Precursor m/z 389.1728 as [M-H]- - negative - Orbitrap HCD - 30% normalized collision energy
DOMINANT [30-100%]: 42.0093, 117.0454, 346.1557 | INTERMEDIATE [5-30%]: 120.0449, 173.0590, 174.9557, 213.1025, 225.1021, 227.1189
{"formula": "C21H22N6O2", "name": "1-benzoyl-N-[(1-phenyl-1H-1,2,3,4-tetrazol-5-yl)methyl]piperidine-2-carboxamide", "smiles": "O=C(NCc1nnnn1-c1ccccc1)C1CCCCN1C(=O)c1ccccc1"}
